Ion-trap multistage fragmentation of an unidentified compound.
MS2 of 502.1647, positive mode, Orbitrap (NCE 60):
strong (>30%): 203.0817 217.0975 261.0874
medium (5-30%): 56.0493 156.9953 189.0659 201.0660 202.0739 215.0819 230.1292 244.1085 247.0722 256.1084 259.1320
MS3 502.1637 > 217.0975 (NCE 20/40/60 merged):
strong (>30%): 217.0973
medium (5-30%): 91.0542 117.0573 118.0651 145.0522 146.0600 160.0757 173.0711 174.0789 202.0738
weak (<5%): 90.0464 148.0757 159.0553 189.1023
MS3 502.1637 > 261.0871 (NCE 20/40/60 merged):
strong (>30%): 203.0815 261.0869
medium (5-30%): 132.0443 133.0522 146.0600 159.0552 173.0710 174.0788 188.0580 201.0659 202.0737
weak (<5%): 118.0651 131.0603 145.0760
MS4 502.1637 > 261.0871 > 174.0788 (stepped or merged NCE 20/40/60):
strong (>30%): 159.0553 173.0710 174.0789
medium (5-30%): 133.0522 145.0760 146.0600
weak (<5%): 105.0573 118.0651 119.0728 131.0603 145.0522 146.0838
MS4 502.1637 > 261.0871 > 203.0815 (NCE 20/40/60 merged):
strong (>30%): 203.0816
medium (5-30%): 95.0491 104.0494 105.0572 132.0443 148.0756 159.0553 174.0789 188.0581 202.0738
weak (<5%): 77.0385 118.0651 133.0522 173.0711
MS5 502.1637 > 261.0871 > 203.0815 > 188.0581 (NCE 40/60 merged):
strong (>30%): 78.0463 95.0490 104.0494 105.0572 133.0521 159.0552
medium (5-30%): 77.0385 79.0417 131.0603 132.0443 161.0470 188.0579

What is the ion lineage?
C24H28N3O7S+ -(C12H15NO5S)-> C12H13N2O2+
C24H28N3O7S+ -(C11H15NO3S)-> C13H13N2O4+ -(C3H3O3)-> C10H10N2O+
C24H28N3O7S+ -(C11H15NO3S)-> C13H13N2O4+ -(C2H2O2)-> C11H11N2O2+ -(CH3)-> C10H8N2O2+
- Adduct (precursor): [M+H]+
- What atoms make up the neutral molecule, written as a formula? C24H27N3O7S
- What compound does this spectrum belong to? Asapiprant
- Canonical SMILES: c1coc(-c2ccc(N3CCN(S(=O)(=O)c4ccc(OC(C)C)cc4)CC3)cc2OCC(=O)O)n1
